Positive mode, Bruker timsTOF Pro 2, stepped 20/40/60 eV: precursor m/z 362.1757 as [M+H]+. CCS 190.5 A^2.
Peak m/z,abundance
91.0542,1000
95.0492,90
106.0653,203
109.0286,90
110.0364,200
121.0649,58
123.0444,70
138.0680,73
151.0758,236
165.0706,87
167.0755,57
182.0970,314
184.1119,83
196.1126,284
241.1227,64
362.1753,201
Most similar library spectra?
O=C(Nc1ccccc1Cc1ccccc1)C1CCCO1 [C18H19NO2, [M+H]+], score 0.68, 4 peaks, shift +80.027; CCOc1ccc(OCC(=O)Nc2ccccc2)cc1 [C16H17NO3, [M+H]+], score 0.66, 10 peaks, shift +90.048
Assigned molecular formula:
C23H23NO3
Peak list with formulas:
196.1126 C14H14N+, 182.0970 C13H12N+, 151.0758 C9H11O2+, 106.0653 C7H8N+, 91.0542 C7H7+
List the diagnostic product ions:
91.0542 = benzyl/tropylium
Resolved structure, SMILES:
CCOc1ccc(OCC(=O)Nc2ccccc2Cc2ccccc2)cc1
Molecule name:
N-(2-benzylphenyl)-2-(4-ethoxyphenoxy)acetamide
